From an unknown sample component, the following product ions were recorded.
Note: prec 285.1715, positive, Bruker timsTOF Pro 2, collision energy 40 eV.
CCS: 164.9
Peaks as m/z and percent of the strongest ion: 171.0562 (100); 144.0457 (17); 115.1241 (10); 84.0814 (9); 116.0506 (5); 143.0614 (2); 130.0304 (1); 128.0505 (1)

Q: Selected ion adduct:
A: [M+H]+
Q: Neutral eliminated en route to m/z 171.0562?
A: C6H14N2
Q: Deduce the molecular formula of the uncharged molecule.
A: C16H20N4O
Q: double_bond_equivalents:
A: 9
Q: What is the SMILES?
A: CNCC1CCN(C(=O)c2c[nH]nc2-c2ccccc2)C1
